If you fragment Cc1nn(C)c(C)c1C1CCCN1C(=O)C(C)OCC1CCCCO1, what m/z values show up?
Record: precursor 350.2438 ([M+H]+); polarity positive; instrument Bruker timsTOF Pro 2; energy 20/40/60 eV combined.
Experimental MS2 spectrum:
70.066 6
79.055 6
81.071 22
99.081 35
123.092 11
137.108 6
143.107 65
147.092 6
148.100 4
149.108 4
163.124 35
180.150 8
212.165 7
240.160 42
252.171 5
350.244 100
Ion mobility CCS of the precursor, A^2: 184.1
